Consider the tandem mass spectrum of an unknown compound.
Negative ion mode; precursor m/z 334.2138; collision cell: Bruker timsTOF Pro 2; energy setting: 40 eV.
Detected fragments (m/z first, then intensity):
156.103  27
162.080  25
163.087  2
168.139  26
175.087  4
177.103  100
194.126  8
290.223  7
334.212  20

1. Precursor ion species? [M-H]-
2. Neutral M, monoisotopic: 335.2209
3. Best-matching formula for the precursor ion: C18H28N3O3-
4. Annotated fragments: 177.103 C10H13N2O-, 168.139 C10H18NO-, 156.103 C8H14NO2-
5. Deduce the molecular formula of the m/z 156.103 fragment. C8H14NO2-
6. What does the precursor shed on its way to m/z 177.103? C8H15NO2
7. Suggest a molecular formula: C18H29N3O3
8. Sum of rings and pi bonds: 6
9. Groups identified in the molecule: carboxylic acid, amide, piperidine, pyrazole
10. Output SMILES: Cc1nn(C)c(C)c1CC(C)C(=O)N1CCCC(CCC(=O)O)C1
11. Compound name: 3-{1-[2-methyl-3-(1,3,5-trimethyl-1H-pyrazol-4-yl)propanoyl]piperidin-3-yl}propanoic acid
